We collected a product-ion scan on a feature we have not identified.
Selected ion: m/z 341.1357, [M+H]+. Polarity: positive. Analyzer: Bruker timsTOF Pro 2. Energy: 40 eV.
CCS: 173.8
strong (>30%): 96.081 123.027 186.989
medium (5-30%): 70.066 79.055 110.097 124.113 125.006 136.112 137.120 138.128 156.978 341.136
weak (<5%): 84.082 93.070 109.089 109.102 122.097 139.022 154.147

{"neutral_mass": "340.1279", "precursor_ion": "C16H25N2O2S2+", "formula": "C16H24N2O2S2", "groups": "secondary amine; sulfonamide; thioether; benzene ring; piperidine", "smiles": "CSc1ccccc1S(=O)(=O)N1CCCC2CNCCCC21", "name": "1-[2-(methylsulfanyl)benzenesulfonyl]-decahydro-1H-pyrido[3,2-c]azepine"}
